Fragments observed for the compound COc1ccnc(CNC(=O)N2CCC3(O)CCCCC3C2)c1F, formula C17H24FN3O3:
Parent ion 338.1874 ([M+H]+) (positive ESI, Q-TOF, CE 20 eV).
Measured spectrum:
strong (>30%): 156.1388 183.0571 338.1883
medium (5-30%): 138.1286
weak (<5%): 140.0514
